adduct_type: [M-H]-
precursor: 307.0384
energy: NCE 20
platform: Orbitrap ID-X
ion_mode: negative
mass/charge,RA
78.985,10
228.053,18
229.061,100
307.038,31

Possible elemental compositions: C6H15ClF2N6S2 (+0.2 ppm), C14H5FN6O2 (-0.4 ppm), C11H9ClF4N4 (+1.6 ppm), C13H12N2O5S (-3.3 ppm); 41 CHNOPSFCl formulas within 5 ppm
What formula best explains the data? C13H12N2O5S
Main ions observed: 229.061 C12H9N2O3-, 228.053 C12H8N2O3-, 78.985 CH3O2S-
Which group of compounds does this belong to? Benzene and substituted derivatives / Diphenylethers
Structure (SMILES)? CS(=O)(=O)Nc1ccc([N+](=O)[O-])cc1Oc1ccccc1
Putative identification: nimesulide
